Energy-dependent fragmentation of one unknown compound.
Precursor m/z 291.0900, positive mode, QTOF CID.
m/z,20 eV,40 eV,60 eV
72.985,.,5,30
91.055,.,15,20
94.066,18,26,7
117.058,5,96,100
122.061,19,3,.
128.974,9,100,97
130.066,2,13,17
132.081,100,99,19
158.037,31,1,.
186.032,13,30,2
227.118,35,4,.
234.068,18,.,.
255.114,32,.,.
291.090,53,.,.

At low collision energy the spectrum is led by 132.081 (C9H10N+); at high energy, 117.058 (C8H7N+) takes over.
The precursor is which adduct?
[M+H]+
Which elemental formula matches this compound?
C15H15ClN2O2
Proposed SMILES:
CN1CCN(C(=O)c2ccc(Cl)o2)c2ccccc2C1
